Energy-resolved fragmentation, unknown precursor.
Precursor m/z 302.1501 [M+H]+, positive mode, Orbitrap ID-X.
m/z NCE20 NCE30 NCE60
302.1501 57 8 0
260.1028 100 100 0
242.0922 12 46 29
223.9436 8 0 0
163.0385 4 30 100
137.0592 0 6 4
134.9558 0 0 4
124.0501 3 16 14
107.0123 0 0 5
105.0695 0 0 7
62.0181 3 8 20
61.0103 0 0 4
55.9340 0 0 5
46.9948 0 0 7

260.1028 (C13H14N3O3+) is most intense at low collision energy but is overtaken by 163.0385 (C9H7O3+) at high collision energy.
fragments: 260.1028 C13H14N3O3+, 242.0922 C13H12N3O2+, 163.0385 C9H7O3+, 124.0501 C5H6N3O+
formula: C16H19N3O3
smiles: Cc1cc(NC(=O)c2ccc3c(c2)OCCO3)n(C(C)C)n1
